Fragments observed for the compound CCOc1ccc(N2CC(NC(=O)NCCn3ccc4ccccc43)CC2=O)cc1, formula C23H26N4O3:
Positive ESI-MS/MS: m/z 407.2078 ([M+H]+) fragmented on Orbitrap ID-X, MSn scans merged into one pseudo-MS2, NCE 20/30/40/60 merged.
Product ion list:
>30%: 204.1017 [C12H14NO2+]. 5-30%: 108.0443 [C6H6NO+] 133.0521 [C8H7NO+] 134.0599 [C8H8NO+] 148.0755 [C9H10NO+] 176.0705 [C10H10NO2+] 221.1284 [C12H17N2O2+] 407.2072 [C23H27N4O3+].
